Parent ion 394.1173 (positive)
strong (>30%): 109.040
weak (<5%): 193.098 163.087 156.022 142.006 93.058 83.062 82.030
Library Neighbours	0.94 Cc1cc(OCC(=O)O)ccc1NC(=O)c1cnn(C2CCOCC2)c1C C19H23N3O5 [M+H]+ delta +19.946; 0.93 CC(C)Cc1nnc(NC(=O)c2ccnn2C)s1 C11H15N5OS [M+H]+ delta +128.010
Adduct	[M+H]+
Neutral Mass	393.1091
Candidate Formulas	C18H20ClN3O5 (+2.2 ppm), C16H17ClFN7O2 (-4.1 ppm), C16H24FNO5S2 (+5.2 ppm), C25H13F2N3 (+5.8 ppm), C15H20N7O2PS (-9.3 ppm); 147 CHNOPSFCl formulas within 10 ppm
Formula	C18H20ClN3O5
Fragments	142.006 C6H5ClNO+, 109.040 C5H5N2O+, 93.058 C6H7N+
Smiles	Cc1c(C(=O)Nc2ccc(OCC(=O)O)c(Cl)c2)cnn1C1CCOCC1
Instrument	Bruker timsTOF Pro 2
Collision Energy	60 eV
Ccs	203.4
